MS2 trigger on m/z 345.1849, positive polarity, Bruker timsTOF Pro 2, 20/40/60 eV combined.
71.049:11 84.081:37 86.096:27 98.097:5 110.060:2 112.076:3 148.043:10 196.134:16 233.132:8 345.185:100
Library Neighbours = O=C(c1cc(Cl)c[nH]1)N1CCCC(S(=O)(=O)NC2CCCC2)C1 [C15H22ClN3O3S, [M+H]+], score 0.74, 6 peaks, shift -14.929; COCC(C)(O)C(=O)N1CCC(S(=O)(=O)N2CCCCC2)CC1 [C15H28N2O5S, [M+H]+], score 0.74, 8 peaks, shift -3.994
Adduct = [M+H]+
Formula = C16H28N2O4S
Fragments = 233.132 C10H21N2O2S+, 196.134 C11H18NO2+, 148.043 C5H10NO2S+, 112.076 C6H10NO+, 98.097 C6H12N+, 86.096 C5H12N+, 84.081 C5H10N+, 71.049 C4H7O+
Name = 2-(oxolan-2-yl)-1-[4-(piperidine-1-sulfonyl)piperidin-1-yl]ethan-1-one
Smiles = O=C(CC1CCCO1)N1CCC(S(=O)(=O)N2CCCCC2)CC1
